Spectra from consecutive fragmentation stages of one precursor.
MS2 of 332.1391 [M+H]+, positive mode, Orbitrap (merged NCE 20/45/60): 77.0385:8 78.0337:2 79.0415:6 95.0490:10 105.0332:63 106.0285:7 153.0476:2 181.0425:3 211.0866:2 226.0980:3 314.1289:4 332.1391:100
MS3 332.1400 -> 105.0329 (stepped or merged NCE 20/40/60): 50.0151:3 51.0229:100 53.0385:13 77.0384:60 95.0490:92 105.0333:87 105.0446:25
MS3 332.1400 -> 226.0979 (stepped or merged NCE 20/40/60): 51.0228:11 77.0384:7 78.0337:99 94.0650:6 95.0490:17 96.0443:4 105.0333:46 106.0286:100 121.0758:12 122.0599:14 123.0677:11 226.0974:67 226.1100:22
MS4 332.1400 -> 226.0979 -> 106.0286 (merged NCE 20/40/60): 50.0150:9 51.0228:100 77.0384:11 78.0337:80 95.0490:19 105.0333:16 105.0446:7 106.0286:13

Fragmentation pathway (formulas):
C20H18N3O2+ -(C13H13N3O)-> C7H5O+
C20H18N3O2+ -(C7H6O)-> C13H12N3O+ -(C7H8N2)-> C6H4NO+
FORMULA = C20H17N3O2
SMILES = Cc1cc(NC(=O)c2ccncc2)ccc1NC(=O)c1ccccc1
